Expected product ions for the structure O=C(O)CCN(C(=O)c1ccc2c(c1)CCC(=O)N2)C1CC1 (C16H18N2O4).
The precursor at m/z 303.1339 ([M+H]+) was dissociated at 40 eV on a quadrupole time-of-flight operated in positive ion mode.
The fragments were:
91.055	3	C7H7+
104.050	2	C7H6N+
118.066	15	C8H8N+
146.060	16	C9H8NO+
174.056	100	C10H8NO2+
Collision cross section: 172.3
